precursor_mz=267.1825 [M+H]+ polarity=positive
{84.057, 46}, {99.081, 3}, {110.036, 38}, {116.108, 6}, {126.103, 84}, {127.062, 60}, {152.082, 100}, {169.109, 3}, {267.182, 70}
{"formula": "C13H22N4O2", "smiles": "CC(C)n1nccc1NC(=O)NC1(C)CCOCC1", "instrument": "Bruker timsTOF Pro 2", "collision_energy": "20 eV", "ccs": "167.9"}
